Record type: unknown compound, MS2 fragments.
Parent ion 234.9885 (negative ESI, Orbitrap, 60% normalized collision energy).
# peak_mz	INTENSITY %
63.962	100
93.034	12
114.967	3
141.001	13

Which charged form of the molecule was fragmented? [M-H]-
Monoisotopic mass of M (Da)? 235.9955
Elemental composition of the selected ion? C8H5F2O4S-
Calculated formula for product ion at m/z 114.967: CHF2O2S-
What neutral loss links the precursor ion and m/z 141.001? C2F2O2
Which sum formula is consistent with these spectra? C8H6F2O4S
Canonical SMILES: O=C(O)c1ccccc1S(=O)(=O)C(F)F
Which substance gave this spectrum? 2-difluoromethanesulfonylbenzoic acid
